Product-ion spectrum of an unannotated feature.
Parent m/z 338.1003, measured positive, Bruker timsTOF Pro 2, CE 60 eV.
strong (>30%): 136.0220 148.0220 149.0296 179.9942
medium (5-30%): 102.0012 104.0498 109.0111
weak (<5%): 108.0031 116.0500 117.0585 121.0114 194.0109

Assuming [M+H]+, subtracting the adduct gives 338.1003 - 1.0073 = 337.0930 Da for the neutral.
10 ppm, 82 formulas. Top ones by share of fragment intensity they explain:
C10H14F3N7OS -0.7 ppm, 81%
C20H16FNOS -1.9 ppm, 81%
C15H19N3O2S2 +3.4 ppm, 98%
Fragment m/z 179.9942 (C8H6NS2+) is derivable from C15H19N3O2S2 only; C10H14F3N7OS lacks the atoms for it.
Result: C15H19N3O2S2 explains the most MS/MS signal at +3.4 ppm, RDBE 8.
Fragment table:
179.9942 C8H6NS2+, loss of C7H14N2O2
149.0296 C8H7NS+, loss of C7H13N2O2S
148.0220 C8H6NS+, loss of C7H14N2O2S
136.0220 C7H6NS+, loss of C8H14N2O2S
102.0012 C3H4NOS+, loss of C12H16N2OS
Substructures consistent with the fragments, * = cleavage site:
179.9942 *SCc1nc2ccccc2s1
149.0296 *Cc1nc2ccccc2s1
148.0220 *Cc1nc2ccccc2s1
136.0220 *c1nc2ccccc2s1
The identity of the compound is CC(C)NC(=O)CNC(=O)CSCc1nc2ccccc2s1, formula C15H19N3O2S2.
